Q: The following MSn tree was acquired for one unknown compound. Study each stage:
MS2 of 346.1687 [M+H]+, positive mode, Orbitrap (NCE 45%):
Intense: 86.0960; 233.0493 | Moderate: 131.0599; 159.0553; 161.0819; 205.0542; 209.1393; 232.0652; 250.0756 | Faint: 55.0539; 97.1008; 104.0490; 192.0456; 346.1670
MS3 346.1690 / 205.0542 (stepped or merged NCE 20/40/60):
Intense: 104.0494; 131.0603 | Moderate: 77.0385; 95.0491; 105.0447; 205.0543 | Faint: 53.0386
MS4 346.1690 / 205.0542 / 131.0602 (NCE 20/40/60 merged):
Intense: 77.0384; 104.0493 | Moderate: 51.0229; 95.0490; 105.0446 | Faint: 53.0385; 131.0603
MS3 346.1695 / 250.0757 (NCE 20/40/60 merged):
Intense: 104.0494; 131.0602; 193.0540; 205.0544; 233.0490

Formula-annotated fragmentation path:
C17H24N5OS+, minus C8H15NO gives C9H9N4S+
C17H24N5OS+, minus C7H12 gives C10H12N5OS+
Formula: C17H23N5OS
Smiles: CC1CCCCC1NC(=O)CSc1nnc(-c2ccccc2)n1N
